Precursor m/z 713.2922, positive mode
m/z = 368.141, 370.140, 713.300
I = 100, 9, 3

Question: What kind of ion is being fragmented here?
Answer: [2M+Na]+
Question: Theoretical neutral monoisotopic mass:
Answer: 345.1511
Question: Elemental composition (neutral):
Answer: C18H23N3O2S
Question: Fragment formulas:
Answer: 368.141 C18H23N3NaO2S+
Question: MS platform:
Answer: Bruker timsTOF Pro 2
Question: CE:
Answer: 20 eV
Question: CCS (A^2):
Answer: 256.5
